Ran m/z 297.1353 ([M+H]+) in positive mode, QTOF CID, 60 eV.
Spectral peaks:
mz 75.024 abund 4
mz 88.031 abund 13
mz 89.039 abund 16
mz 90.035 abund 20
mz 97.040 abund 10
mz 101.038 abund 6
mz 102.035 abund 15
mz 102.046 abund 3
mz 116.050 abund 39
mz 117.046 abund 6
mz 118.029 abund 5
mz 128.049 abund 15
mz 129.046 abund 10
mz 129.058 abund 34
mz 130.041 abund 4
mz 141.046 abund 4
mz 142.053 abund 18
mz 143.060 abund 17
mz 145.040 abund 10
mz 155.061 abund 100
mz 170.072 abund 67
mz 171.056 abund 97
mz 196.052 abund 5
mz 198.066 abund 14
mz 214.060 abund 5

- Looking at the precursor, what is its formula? C16H17N4O2+
- Propose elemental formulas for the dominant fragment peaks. 171.056 C10H7N2O+; 155.061 C10H7N2+; 145.040 C8H5N2O+; 143.060 C9H7N2+; 142.053 C9H6N2+; 129.046 C8H5N2+; 117.046 C7H5N2+; 97.040 C4H5N2O+
- Elemental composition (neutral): C16H16N4O2
- How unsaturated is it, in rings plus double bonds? 11
- Name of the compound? 2-{4-[5-(2-methylpropyl)-1,2,4-oxadiazol-3-yl]phenoxy}pyrimidine
- 2D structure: CC(C)Cc1nc(-c2ccc(Oc3ncccn3)cc2)no1
